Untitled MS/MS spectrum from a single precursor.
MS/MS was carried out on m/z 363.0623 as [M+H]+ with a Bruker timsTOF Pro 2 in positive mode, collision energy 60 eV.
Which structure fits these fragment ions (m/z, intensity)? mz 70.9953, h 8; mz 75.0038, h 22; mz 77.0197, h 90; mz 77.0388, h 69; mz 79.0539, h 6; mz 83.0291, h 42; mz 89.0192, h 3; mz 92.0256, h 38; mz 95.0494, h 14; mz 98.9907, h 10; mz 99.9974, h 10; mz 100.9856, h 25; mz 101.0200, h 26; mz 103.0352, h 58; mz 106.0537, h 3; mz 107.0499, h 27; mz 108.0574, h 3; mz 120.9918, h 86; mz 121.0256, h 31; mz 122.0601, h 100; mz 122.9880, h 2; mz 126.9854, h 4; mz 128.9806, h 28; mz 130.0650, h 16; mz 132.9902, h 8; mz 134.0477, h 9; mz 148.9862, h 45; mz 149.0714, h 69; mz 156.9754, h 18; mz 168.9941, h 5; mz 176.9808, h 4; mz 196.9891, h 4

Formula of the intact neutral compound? C14H13F3N2O4S. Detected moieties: methoxy; benzene ring; trifluoromethyl. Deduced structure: COc1ccc(-c2noc(C3CS(=O)(=O)CC3C(F)(F)F)n2)cc1.
